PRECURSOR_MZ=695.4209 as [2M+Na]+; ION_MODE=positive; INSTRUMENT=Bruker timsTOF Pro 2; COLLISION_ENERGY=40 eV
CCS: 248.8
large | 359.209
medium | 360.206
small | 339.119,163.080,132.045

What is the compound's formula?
C17H28N4O3
SMILES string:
CN(C)c1noc(CCC(=O)N2CCOC(C3CCCCC3)C2)n1
So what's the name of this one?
1-(2-cyclohexylmorpholin-4-yl)-3-[3-(dimethylamino)-1,2,4-oxadiazol-5-yl]propan-1-one
